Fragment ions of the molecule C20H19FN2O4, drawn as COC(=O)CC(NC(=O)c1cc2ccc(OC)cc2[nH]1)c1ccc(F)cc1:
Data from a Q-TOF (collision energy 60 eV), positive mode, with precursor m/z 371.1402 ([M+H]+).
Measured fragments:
DOMINANT at m/z 119.0500 139.0565 [C8H8FO+] 146.0612.
INTERMEDIATE at m/z 109.0460 [C7H6F+] 123.0249 133.0534 148.0768 174.0561.
Collision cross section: 191.8
